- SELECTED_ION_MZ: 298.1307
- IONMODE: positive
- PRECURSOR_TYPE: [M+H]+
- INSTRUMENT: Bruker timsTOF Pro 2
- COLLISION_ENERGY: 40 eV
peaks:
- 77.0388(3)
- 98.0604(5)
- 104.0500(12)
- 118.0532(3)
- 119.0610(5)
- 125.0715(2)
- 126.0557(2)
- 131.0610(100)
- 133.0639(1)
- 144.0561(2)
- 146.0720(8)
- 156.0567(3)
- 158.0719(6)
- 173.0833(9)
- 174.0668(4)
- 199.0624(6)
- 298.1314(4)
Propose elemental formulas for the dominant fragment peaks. 199.0624 C10H7N4O+, 173.0833 C9H9N4+, 146.0720 C8H8N3+, 131.0610 C8H7N2+, 119.0610 C7H7N2+. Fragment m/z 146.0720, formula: C8H8N3+. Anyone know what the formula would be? C15H15N5O2. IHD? 11. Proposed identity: 3-{3-[(1H-1,3-benzodiazol-1-yl)methyl]-1,2,4-oxadiazol-5-yl}-1-methylpyrrolidin-2-one. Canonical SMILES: CN1CCC(c2nc(Cn3cnc4ccccc43)no2)C1=O.
